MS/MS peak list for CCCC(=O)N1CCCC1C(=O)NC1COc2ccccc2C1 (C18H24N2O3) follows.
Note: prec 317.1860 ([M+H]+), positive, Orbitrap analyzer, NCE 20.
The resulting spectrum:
- > 30 %: 168.102 140.107 70.065
- 5–30 %: 247.144
